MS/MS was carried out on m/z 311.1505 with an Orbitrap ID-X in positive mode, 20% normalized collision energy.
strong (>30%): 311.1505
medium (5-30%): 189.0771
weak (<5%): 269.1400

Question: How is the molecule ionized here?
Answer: [M+H]+
Question: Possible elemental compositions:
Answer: C17H18N4O2 (+0.8 ppm), C9H22N6O4S (+2.9 ppm), C12H18F4N4O (+5.0 ppm); 16 CHNOPSFCl formulas within 5 ppm
Question: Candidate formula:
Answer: C17H18N4O2
Question: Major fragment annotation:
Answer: 189.0771 C9H9N4O+
Question: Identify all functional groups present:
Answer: ketone, benzene ring
Question: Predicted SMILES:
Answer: CCOc1ccc(C2C3=C(CCCC3=O)Nc3ncnn32)cc1
